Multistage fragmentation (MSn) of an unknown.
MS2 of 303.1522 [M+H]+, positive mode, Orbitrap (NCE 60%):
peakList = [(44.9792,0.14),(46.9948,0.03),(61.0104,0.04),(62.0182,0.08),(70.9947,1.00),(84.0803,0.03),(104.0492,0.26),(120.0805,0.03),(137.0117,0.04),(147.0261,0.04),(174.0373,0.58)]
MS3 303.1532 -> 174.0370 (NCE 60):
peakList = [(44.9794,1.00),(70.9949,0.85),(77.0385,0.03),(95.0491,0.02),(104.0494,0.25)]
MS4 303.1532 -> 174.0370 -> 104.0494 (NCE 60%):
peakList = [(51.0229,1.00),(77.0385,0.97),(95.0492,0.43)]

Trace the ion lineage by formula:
C17H23N2OS+ -(C7H15NO)-> C10H8NS+
Q: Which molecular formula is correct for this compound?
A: C17H22N2OS
Q: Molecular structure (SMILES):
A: CN(Cc1csc(-c2ccccc2)n1)CC1CCCCO1
